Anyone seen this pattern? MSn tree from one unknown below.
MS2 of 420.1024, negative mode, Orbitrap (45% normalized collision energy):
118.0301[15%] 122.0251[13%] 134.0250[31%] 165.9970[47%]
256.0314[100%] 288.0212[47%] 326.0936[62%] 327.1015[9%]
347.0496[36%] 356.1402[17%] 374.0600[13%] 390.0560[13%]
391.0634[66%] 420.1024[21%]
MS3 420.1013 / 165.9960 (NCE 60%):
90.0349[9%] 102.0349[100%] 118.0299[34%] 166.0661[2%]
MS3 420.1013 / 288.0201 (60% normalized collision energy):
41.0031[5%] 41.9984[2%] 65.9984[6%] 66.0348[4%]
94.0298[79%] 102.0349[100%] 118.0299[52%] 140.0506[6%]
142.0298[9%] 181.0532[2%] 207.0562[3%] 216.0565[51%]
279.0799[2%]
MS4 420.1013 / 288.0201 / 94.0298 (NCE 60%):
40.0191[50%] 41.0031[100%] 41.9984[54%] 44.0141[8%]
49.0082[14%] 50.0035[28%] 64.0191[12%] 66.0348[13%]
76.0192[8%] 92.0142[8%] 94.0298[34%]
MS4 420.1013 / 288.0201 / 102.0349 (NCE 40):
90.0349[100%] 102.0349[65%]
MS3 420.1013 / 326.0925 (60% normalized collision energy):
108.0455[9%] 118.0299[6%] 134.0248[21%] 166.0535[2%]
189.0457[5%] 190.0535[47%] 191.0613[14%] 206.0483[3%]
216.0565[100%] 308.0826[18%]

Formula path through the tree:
C22H18N3O4S-, minus C15H14N2O2 gives C7H4NO2S-
C22H18N3O4S-, minus C9H10N gives C13H8N2O4S-, minus C6H4NO4S gives C7H4N-
What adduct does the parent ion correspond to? [M-H]-. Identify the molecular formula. C22H19N3O4S. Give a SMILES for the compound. CCOc1ccccc1NC(=O)c1cccc(NS(=O)(=O)c2ccc(C#N)cc2)c1.
